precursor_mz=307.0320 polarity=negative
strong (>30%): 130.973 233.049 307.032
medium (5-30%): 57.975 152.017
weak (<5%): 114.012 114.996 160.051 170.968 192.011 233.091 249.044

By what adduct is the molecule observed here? [M-H]-. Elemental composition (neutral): C12H12N4O2S2. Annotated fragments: 152.017 C7H6NOS-, 130.973 C3H3N2S2-, 57.975 CNS-. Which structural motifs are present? amide, nitrile, thioether, furan. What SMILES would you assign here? Cc1nnc(SCC(=O)Nc2oc(C)c(C)c2C#N)s1. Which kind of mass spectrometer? Orbitrap ID-X. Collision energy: 20% (normalized).
